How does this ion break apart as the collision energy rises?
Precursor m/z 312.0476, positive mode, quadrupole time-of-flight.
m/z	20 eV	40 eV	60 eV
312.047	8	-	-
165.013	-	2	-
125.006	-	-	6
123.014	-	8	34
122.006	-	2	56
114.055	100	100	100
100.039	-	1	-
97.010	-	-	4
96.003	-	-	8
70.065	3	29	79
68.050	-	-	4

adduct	[M+H]+
fragments	114.055 C5H8NO2+, 70.065 C4H8N+
formula	C12H13N3O3S2
smiles	c1(C)ccsc1-c1nnc(SCCN2CCOC2=O)o1
name	3-(2-{[5-(3-methylthiophen-2-yl)-1,3,4-oxadiazol-2-yl]sulfanyl}ethyl)-1,3-oxazolidin-2-one
